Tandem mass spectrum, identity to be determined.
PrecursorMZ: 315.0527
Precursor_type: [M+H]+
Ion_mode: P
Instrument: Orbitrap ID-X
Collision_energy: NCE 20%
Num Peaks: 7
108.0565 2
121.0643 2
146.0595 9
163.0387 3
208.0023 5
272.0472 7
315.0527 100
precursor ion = C16H12ClN2O3+
formula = C16H11ClN2O3
rdbe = 12
groups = benzene ring; aryl chloride
smiles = O1CCOc2cc(-c3nnc(-c4cccc(Cl)c4)o3)ccc21
